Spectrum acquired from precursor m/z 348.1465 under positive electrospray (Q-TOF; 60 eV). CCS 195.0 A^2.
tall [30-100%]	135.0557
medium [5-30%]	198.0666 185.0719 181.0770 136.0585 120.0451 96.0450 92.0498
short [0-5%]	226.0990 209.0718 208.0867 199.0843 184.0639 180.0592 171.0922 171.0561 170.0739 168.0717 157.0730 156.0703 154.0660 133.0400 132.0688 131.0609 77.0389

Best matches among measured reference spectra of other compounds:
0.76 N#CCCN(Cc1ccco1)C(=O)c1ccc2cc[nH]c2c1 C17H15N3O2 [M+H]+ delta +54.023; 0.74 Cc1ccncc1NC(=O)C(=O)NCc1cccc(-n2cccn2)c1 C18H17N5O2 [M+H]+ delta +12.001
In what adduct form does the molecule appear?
[M+H]+
Formula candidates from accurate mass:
C19H17N5O2 (+2.9 ppm), C12H27Cl2N3O4 (+3.9 ppm), C14H18ClN9 (+5.3 ppm), C10H23ClFN5O5 (+5.9 ppm), C16H18F5N3 (-8.3 ppm); 63 CHNOPSFCl formulas within 10 ppm
Top-ranked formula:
C19H17N5O2
Q: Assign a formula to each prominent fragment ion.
198.0666 C11H8N3O+; 181.0770 C12H9N2+; 170.0739 C10H8N3+; 135.0557 C7H7N2O+; 133.0400 C7H5N2O+; 120.0451 C7H6NO+; 92.0498 C6H6N+; 77.0389 C6H5+
Proposed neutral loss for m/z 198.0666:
C8H10N2O
What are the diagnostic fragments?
77.0389 = phenyl
Proposed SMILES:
O=C(Nc1ccncc1)c1cccc(NC(=O)c2n[nH]c3c2CCC3)c1
